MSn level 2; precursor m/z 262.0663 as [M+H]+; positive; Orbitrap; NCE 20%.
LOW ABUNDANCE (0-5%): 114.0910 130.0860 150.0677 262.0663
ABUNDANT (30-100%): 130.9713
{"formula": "C11H16ClNO2S", "fragments": "130.9713 C5H4ClS+, 114.0910 C6H12NO+", "rdbe": "4", "smiles": "CCN(CCCC(=O)O)Cc1ccc(Cl)s1"}
